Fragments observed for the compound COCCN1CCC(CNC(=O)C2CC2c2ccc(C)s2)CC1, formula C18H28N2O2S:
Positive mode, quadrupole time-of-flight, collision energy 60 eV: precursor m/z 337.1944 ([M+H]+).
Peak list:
77.0389|15
78.0464|5
91.0548|12
93.0704|9
97.0113|27
98.0970|16
103.0549|48
121.0112|7
121.0660|12
122.0195|30
124.1132|5
131.0500|43
132.0575|44
135.0272|8
137.0428|66
147.0274|37
150.0143|100
152.0109|6
156.1391|19
165.0374|10
CCS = 186.6
